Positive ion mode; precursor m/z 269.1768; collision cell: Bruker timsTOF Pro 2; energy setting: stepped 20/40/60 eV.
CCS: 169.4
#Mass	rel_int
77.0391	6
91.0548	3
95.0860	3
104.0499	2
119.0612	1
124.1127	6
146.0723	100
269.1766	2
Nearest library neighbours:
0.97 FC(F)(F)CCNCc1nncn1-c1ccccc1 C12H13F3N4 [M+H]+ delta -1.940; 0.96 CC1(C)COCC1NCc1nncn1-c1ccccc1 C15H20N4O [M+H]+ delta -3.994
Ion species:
[M+H]+
MolecularFormula:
C16H20N4
What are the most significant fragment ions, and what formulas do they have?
146.0723 C8H8N3+; 124.1127 C8H14N+; 91.0548 C7H7+; 77.0391 C6H5+
Structurally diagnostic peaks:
77.0391 = phenyl
Moieties:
secondary amine, benzene ring
Canonical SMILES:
c1ccc(-n2cnnc2CNCC2CC3CC3C2)cc1
Substance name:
({bicyclo[3.1.0]hexan-3-yl}methyl)[(4-phenyl-4H-1,2,4-triazol-3-yl)methyl]amine
